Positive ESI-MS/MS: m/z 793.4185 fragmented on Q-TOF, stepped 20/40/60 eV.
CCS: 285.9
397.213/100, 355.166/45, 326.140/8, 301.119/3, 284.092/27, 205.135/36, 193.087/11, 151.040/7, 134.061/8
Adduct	[2M+H]+
Formula	C23H28N2O4
Fragments	397.213 C23H29N2O4+; 355.166 C20H23N2O4+; 326.140 C19H20NO4+; 284.092 C16H14NO4+; 205.135 C12H17N2O+; 193.087 C11H13O3+; 151.040 C8H7O3+; 134.061 C8H8NO+
Groups	amide; methoxy; benzene ring
Smiles	COc1ccc(C(=O)Nc2cc(C(=O)NCC3CC3)ccc2C)c(OC(C)C)c1
